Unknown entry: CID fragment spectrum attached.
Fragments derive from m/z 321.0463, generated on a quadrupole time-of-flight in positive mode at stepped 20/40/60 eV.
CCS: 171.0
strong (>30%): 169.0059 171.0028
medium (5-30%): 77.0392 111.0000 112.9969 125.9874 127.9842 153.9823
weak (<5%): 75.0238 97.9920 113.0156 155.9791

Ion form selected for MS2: [M+H]+
Formula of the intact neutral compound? C15H13ClN2O2S
SMILES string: COc1ccc(Cl)cc1C(=O)Nc1sc(C)c(C)c1C#N
